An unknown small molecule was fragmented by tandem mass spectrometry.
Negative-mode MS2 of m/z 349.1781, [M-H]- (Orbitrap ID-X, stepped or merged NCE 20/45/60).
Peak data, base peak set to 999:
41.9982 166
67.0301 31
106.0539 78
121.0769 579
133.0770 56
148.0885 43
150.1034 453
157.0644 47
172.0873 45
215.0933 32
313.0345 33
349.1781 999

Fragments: 150.1034 C8H12N3-, 133.0770 C8H9N2-, 121.0769 C7H9N2-, 106.0539 C6H6N2-, 41.9982 CNO-
Diagnostic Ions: 41.9982 = cyanate
Formula: C19H22N6O
Smiles: C1CC(c2ncc[nH]2)CCN1C(=O)c1ccc(Nc2ccn(C)n2)cc1
